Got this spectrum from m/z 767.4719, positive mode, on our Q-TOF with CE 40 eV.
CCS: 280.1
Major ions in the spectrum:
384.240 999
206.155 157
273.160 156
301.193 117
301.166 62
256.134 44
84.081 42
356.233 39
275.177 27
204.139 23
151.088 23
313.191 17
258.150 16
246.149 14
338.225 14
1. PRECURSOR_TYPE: [2M+H]+
2. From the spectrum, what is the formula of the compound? C21H29N5O2
3. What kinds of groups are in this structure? amide; methoxy; secondary amine; benzene ring; piperidine
4. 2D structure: O=C(c1cn(C2CCNCC2)nn1)N1CCCCC1Cc1ccc(OC)cc1
